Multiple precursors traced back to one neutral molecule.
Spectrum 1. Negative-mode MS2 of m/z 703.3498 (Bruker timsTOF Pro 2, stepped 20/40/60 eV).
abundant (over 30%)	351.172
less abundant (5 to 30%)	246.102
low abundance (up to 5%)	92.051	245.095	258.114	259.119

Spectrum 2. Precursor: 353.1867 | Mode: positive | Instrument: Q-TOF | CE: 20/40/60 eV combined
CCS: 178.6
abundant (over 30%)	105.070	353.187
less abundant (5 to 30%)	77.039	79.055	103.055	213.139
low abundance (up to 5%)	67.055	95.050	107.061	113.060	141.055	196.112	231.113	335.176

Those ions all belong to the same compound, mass 352.1785 from 703.3498 as [2M-H]-, 352.1794 from 353.1867 as [M+H]+.
formula	C21H24N2O3
fragments	from the [2M-H]- precursor, 351.172 C21H23N2O3-, 258.114 C15H16NO3-
name	3-{[(2-methylphenyl)methyl][(pyridin-2-yl)methyl]carbamoyl}cyclopentane-1-carboxylic acid
smiles	Cc1ccccc1CN(Cc1ccccn1)C(=O)C1CCC(C(=O)O)C1
